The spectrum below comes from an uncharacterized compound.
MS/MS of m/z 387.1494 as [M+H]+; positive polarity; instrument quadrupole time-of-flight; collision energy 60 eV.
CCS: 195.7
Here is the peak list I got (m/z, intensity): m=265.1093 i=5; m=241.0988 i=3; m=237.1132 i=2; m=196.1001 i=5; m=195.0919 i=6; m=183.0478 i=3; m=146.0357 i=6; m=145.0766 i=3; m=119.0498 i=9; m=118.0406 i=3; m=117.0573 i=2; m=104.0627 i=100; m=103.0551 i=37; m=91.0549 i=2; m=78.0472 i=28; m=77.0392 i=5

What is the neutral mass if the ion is [M+H]+? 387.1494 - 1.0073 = 386.1421 Da.
Mass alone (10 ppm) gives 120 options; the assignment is C19H22N4O3S, error +2.2 ppm, RDBE 11.
My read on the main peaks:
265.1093 C15H13N4O+, loss of C4H10O2S
195.0919 C13H11N2+, loss of C6H12N2O3S
146.0357 C7H4N3O+, loss of C12H19NO2S
118.0406 C6H4N3+, loss of C13H19NO3S
104.0627 C8H8+, loss of C11H15N4O3S
103.0551 C8H7+, loss of C11H16N4O3S
78.0472 C6H6+, loss of C13H17N4O3S
77.0392 C6H5+, loss of C13H18N4O3S; phenyl
Answer: C19H22N4O3S, n1c(C(C)C)noc1-c1ccnc(NCc2cccc(CS(C)(=O)=O)c2)c1
